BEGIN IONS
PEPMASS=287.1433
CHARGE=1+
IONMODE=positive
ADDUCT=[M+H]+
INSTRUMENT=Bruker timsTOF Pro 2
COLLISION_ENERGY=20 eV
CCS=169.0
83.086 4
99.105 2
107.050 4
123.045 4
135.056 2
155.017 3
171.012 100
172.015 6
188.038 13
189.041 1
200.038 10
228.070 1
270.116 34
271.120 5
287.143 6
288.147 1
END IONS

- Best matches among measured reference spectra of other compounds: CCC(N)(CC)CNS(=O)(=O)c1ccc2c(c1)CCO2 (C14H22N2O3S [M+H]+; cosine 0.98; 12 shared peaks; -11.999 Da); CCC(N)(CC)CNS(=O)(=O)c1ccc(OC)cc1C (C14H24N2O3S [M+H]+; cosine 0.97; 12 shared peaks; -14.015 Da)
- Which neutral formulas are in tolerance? C11H16F2N6O (+2.3 ppm), C13H22N2O3S (+3.2 ppm), C8H23ClN6OS (+6.2 ppm); 27 CHNOPSFCl formulas within 10 ppm
- So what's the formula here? C13H22N2O3S
- What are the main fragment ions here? 270.116 C13H20NO3S+, 200.038 C8H10NO3S+, 188.038 C7H10NO3S+, 171.012 C7H7O3S+, 83.086 C6H11+
- What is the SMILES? CCC(N)(CC)CNS(=O)(=O)c1ccc(OC)cc1
